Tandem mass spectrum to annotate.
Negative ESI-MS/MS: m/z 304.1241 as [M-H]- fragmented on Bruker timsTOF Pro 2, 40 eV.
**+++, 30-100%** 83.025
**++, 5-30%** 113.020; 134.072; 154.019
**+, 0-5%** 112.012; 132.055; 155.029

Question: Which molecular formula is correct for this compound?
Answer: C14H19N5OS
Question: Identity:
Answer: N-[4-({cyclopropyl[(1-methyl-1H-pyrazol-4-yl)methyl]amino}methyl)-1,3-thiazol-2-yl]acetamide
Question: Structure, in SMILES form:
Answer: CC(=O)Nc1nc(CN(Cc2cnn(C)c2)C2CC2)cs1
